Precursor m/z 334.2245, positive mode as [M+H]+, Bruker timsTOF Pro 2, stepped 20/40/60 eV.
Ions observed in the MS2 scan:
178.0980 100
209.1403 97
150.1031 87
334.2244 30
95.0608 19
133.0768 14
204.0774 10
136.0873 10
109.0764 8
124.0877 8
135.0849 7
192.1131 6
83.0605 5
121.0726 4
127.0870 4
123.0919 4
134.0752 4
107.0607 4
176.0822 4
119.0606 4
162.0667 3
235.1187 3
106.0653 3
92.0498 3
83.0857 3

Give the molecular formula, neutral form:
C17H27N5O2
Write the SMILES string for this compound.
CN1C(=O)CCC(NC(=O)NC2CCCCC2)C1c1ccnn1C
